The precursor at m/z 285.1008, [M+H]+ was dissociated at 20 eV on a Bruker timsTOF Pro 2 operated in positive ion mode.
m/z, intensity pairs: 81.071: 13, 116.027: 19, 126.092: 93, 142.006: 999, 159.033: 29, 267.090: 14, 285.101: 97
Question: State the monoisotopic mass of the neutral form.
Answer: 284.0928
Question: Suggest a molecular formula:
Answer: C13H17ClN2O3
Question: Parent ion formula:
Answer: C13H18ClN2O3+
Question: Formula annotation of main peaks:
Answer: 142.006 C6H5ClNO+, 126.092 C7H12NO+
Question: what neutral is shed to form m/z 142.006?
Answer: C7H13NO2
Question: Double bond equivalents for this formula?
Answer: 6
Question: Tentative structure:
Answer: C1CC(NC(=O)c2cc(Cl)cn2C)CCC1C(=O)O
